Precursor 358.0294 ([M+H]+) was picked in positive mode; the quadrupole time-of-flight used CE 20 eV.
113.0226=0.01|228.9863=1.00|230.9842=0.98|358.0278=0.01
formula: C14H16BrNO5
fragments: 228.9863 C9H10BrO2+
smiles: COc1cc(CNC(=O)C2CC2C(=O)O)cc(Br)c1OC
